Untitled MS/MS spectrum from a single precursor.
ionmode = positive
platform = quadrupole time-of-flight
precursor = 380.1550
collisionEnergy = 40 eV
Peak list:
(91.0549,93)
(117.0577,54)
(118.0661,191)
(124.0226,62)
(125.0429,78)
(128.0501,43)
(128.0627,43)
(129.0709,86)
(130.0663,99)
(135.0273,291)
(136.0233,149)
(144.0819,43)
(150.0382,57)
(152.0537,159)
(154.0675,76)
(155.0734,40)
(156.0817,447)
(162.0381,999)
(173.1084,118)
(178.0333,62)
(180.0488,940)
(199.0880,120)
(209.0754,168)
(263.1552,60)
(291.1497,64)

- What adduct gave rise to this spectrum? [M+H]+
- Which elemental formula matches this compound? C20H21N5OS
- 2D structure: O=C(c1scnc1C1CCCC1)N1CCc2c(nnn2-c2ccccc2)C1
